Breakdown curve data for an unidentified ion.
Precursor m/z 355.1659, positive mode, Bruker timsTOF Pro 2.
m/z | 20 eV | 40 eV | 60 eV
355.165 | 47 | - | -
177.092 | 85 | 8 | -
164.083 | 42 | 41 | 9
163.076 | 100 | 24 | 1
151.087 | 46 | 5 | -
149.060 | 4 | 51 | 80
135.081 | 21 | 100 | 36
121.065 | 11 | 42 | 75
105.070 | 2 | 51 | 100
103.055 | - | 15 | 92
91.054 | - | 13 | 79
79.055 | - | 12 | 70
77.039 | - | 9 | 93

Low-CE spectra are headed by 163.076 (C10H11O2+); high-CE spectra are headed by 105.070 (C8H9+).
1. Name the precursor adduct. [M+H]+
2. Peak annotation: 177.092 C11H13O2+, 163.076 C10H11O2+, 151.087 C8H11N2O+, 149.060 C9H9O2+, 135.081 C9H11O+, 121.065 C8H9O+, 105.070 C8H9+, 103.055 C8H7+
3. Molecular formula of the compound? C20H22N2O4
4. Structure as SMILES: C=CCc1cc(OC)ccc1OCC(=O)Nc1cccc(C(=O)NC)c1
